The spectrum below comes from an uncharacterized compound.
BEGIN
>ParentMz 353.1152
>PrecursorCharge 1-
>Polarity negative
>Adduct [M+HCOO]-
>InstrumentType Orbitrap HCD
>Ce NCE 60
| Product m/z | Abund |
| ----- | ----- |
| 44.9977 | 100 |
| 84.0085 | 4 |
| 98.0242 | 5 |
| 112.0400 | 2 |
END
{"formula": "C15H17FN2O4", "groups": "amide; imide; methoxy; benzene ring; aryl fluoride", "smiles": "O=C1CCC(=O)N1CC(=O)NCC(OC)c1cccc(F)c1"}
